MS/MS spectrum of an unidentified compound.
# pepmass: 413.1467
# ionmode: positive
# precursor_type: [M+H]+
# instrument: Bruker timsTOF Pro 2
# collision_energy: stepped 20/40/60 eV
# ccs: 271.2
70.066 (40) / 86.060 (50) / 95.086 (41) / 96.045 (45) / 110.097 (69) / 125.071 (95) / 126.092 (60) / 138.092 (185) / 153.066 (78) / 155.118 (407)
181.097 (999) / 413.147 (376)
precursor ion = C15H24F3N4O4S+
fragments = 181.097 C9H13N2O2+; 155.118 C8H15N2O+; 153.066 C7H9N2O2+; 138.092 C8H12NO+; 126.092 C7H12NO+; 125.071 C6H9N2O+; 110.097 C7H12N+; 86.060 C4H8NO+
diagnostic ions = 70.066 = pyrrolinium (proline/pyrrolidine immonium)
formula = C15H23F3N4O4S
rdbe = 5
smiles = O=C(NC1CCN(S(=O)(=O)C(F)(F)F)CC1)N1CCC(N2CCCC2=O)C1
